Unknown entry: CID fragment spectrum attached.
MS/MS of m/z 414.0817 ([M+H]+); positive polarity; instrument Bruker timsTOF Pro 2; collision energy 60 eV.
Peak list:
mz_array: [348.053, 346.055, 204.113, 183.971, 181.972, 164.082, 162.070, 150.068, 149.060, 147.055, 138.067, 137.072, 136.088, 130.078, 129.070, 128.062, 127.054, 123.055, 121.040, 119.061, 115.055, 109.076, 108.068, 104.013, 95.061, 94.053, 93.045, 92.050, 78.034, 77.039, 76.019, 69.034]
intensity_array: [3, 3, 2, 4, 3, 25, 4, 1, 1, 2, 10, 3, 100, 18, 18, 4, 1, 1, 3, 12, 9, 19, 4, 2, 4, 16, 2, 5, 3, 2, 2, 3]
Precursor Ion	C20H21BrN3O2+
Formula	C20H20BrN3O2
Smiles	O=C(NC1CC(c2ccc(Br)cc2)C1)c1ccnc(NC(=O)C2CC2)c1
